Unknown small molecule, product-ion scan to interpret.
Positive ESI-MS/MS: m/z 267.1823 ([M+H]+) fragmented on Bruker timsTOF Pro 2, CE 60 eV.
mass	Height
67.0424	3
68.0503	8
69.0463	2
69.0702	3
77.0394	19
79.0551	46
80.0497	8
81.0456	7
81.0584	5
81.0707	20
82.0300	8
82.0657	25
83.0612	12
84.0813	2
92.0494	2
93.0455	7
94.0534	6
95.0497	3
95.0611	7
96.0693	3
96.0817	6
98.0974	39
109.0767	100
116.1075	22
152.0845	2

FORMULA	C13H22N4O2
SMILES	Cn1cc(CCNC(=O)N2CCC(CO)CC2)cn1
NAME	4-(hydroxymethyl)-N-[2-(1-methyl-1H-pyrazol-4-yl)ethyl]piperidine-1-carboxamide
